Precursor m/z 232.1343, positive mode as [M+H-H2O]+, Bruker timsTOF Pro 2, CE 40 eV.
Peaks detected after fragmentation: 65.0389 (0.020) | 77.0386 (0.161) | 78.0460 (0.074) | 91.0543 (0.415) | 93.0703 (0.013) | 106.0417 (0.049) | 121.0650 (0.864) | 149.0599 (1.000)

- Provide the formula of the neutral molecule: C14H19NO3
- Which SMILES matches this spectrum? COc1ccc(C(=O)NCC2(CO)CC2)c(C)c1
- What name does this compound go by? N-{[1-(hydroxymethyl)cyclopropyl]methyl}-4-methoxy-2-methylbenzamide
